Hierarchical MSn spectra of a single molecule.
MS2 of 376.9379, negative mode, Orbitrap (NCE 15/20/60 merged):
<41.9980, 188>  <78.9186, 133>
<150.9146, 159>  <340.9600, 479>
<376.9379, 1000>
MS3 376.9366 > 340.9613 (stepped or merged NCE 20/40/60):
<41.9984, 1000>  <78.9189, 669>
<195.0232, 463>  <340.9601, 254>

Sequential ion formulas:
C12H11BrClN2O3S- -(ClH)-> C12H10BrN2O3S-
1. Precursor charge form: [M+Cl]-
2. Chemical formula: C12H11BrN2O3S
3. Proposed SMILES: O=C(NCCNC(=O)c1cccs1)c1ccc(Br)o1
4. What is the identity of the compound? 5-bromo-N-{2-[(2-thienylcarbonyl)amino]ethyl}-2-furamide
